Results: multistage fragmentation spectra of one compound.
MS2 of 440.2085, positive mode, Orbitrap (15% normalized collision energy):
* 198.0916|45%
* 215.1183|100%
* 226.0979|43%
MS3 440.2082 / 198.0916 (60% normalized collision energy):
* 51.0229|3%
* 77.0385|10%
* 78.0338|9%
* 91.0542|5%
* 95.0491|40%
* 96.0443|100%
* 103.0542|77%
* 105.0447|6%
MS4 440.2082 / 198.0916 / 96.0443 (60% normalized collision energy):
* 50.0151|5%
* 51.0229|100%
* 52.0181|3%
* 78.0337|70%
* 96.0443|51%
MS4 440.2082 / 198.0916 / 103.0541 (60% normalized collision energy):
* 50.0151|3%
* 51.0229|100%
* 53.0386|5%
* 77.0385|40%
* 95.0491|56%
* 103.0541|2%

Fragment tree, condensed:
C26H26N5O2+, minus C13H14N4O gives C13H12NO+, minus C8H6 gives C5H6NO+
C26H26N5O2+, minus C13H14N4O gives C13H12NO+, minus C5H5NO gives C8H7+
adduct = [M+H]+
formula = C26H25N5O2
smiles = c1ccccc1C(Cn1ccccc1=O)NC(=O)Nc1cc(C2CC2)nn1-c1ccccc1
name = 3-(3-cyclopropyl-1-phenyl-1H-pyrazol-5-yl)-1-[2-(2-oxo-1,2-dihydropyridin-1-yl)-1-phenylethyl]urea
